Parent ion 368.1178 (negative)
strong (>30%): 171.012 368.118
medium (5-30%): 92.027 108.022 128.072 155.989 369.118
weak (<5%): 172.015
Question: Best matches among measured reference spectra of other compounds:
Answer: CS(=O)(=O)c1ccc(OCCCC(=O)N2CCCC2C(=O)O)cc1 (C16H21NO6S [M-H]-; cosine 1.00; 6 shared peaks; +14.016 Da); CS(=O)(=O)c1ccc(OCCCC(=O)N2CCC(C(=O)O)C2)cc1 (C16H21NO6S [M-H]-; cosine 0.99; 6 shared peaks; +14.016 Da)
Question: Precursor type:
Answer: [M-H]-
Question: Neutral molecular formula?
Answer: C17H23NO6S
Question: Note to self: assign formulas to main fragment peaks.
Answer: 171.012 C7H7O3S-, 155.989 C6H4O3S-, 128.072 C6H10NO2-, 108.022 C6H4O2-, 92.027 C6H4O-
Question: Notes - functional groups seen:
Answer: carboxylic acid; amide; sulfone; benzene ring; pyrrolidine
Question: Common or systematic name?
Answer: 1-[4-(4-methanesulfonylphenoxy)butanoyl]-3-methylpyrrolidine-3-carboxylic acid
Question: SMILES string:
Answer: CC1(C(=O)O)CCN(C(=O)CCCOc2ccc(S(C)(=O)=O)cc2)C1
Question: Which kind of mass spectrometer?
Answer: Bruker timsTOF Pro 2
Question: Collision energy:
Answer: 20/40/60 eV combined
Question: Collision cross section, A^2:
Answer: 180.7
